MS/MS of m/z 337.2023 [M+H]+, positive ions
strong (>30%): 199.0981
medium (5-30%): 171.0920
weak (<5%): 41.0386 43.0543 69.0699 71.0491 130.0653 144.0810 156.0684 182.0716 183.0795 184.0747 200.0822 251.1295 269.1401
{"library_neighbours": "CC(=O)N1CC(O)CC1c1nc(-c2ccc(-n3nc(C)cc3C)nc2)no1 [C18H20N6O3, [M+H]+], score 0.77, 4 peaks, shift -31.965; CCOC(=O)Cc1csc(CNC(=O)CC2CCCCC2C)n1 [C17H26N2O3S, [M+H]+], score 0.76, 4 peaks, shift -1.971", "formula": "C20H24N4O", "precursor_ion": "C20H25N4O+", "fragments": "199.0981 C11H11N4+, 171.0920 C11H11N2+, 43.0543 C3H7+", "class": "Aminoquinolines and derivatives", "groups": "benzene ring, pyridine", "smiles": "CCCc1nc(-c2cc3ccc(C)cc3nc2NC2CCCC2)no1", "name": "N-cyclopentyl-7-methyl-3-(5-propyl-1,2,4-oxadiazol-3-yl)quinolin-2-amine", "instrument": "Orbitrap ID-X", "collision_energy": "NCE 60"}
